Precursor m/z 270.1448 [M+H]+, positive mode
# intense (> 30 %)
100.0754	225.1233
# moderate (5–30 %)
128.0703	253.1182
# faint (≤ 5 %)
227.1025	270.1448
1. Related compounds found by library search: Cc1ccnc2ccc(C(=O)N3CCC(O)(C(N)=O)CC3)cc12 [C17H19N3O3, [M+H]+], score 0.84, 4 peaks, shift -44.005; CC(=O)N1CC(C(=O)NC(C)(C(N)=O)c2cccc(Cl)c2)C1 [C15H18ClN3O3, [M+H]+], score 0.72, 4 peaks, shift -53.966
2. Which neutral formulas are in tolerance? C12H19N3O4 (-0.1 ppm), C10H21F2N3OS (+0.7 ppm), C12H25ClFNS (-1.9 ppm), C13H20FN3S (+4.9 ppm); 6 CHNOPSFCl formulas within 5 ppm
3. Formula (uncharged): C12H19N3O4
4. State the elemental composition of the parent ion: C12H20N3O4+
5. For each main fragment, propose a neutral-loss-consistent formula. 225.1233 C11H17N2O3+, 128.0703 C6H10NO2+, 100.0754 C5H10NO+
6. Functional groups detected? amide, lactam, methoxy, pyrrolidine
7. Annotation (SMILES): COC1CC(C(N)=O)N(C(=O)C2CC(=O)N(C)C2)C1
8. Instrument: Orbitrap ID-X
9. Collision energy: 15% (normalized)
